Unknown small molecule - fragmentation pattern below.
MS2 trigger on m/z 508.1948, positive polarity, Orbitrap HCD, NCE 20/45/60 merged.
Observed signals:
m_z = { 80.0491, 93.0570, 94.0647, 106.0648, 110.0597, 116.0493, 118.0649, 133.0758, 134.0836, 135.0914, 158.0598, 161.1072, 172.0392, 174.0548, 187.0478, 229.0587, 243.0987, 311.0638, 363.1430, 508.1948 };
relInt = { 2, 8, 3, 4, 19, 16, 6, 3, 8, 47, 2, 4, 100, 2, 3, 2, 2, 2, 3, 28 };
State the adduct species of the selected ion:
[M+H]+
Based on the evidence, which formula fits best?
C27H24F3N5O2
Name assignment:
SPHINX31
SMILES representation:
O=C(Nc1cc(C(F)(F)F)ccc1N1CCN(Cc2ccccn2)CC1)c1ccc(-c2ccncc2)o1
